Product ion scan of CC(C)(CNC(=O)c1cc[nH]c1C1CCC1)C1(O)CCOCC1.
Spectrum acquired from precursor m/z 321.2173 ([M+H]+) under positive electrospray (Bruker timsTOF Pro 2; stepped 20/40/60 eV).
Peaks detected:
1) 92.050 / 43 C6H6N+
2) 120.045 / 673 C7H6NO+
3) 148.076 / 999 C9H10NO+
4) 177.103 / 34 C10H13N2O+
5) 303.207 / 94 C18H27N2O2+
